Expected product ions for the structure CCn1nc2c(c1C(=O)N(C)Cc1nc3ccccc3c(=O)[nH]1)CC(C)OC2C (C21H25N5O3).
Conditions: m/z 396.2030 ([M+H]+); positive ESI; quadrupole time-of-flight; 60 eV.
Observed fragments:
163.0870|58% "C9H11N2O+";
161.1072|4% "C10H13N2+";
161.0706|6% "C9H9N2O+";
147.0560|7% "C8H7N2O+";
135.0557|100% "C7H7N2O+";
133.0761|16% "C8H9N2+";
129.0451|5% "C8H5N2+";
118.0522|6% "C7H6N2+";
116.0500|4% "C8H6N+";
106.0654|11% "C7H8N+";
80.0496|6%;
79.0544|5%;
77.0388|8% "C6H5+";
67.0183|11%
CCS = 201.0
